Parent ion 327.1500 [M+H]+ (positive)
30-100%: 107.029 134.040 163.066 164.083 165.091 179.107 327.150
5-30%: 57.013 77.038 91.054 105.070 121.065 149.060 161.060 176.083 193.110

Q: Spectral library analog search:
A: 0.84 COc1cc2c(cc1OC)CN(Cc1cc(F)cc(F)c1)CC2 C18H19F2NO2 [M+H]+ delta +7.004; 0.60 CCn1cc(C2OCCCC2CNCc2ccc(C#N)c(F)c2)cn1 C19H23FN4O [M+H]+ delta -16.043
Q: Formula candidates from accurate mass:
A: C9H17F3N8O2 (+0.2 ppm), C19H19FN2O2 (-1.0 ppm), C14H20ClFN6 (+1.6 ppm), C13H25Cl2FN4 (-4.0 ppm); 23 CHNOPSFCl formulas within 5 ppm
Q: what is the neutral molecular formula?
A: C19H19FN2O2
Q: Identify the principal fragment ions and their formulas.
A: 179.107 C11H15O2+, 165.091 C10H13O2+, 164.083 C10H12O2+, 163.066 C9H8FN2+, 134.040 C8H5FN+, 121.065 C8H9O+, 107.029 C7H4F+, 91.054 C7H7+
Q: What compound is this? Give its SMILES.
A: COc1cc2c(cc1OC)CN(Cc1ccc(C#N)cc1F)CC2
Q: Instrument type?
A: Orbitrap ID-X, MSn scans merged into one pseudo-MS2
Q: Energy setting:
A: merged NCE 20/30/40/60
